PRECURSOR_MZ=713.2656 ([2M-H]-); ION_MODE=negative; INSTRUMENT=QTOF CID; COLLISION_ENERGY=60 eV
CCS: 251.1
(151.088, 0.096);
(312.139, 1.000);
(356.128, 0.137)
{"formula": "C15H23N3O5S", "fragments": "356.128 C15H22N3O5S-; 312.139 C14H22N3O3S-; 151.088 C8H11N2O-", "smiles": "O=C(O)CC1CCCCN1S(=O)(=O)c1cnn(C2CCOCC2)c1"}
